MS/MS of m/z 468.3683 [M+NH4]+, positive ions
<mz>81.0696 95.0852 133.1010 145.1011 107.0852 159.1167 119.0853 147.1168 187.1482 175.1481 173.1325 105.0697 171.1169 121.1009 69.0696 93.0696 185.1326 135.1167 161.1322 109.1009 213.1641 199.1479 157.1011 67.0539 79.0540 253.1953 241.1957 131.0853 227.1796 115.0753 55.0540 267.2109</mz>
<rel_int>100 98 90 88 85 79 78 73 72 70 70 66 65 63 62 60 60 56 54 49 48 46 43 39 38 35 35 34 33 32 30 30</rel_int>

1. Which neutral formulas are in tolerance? C27H46O5 (-0.1 ppm), C20H46N6O3S (-1.6 ppm), C22H47ClN4O3 (+1.8 ppm); 15 CHNOPSFCl formulas within 5 ppm
2. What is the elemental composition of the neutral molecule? C27H46O5
3. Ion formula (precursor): C27H50NO5+
4. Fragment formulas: 145.1011 C11H13+, 133.1010 C10H13+, 107.0852 C8H11+, 95.0852 C7H11+, 81.0696 C6H9+
5. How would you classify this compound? Bile acids, alcohols and derivatives
6. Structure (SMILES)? C1(O)CC2C(C(O)C(CC)C3CC(O)CCC32C)C2CCC(C(C)CC(C)C(=O)O)C12C
7. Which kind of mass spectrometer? Orbitrap ID-X
8. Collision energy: NCE 60
